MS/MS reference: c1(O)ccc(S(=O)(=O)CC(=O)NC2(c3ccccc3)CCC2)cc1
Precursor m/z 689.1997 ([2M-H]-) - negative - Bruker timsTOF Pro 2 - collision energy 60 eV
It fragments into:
m/z: 92.0276, 93.0347, 108.0223, 155.9887, 171.0121, 252.1006, 316.0658, 344.0965
Height: 3, 7, 25, 52, 42, 3, 59, 100
ion: C6H4O-, C6H5O-, -, C6H4O3S-, C7H7O3S-, -, C16H14NO4S-, C18H18NO4S-
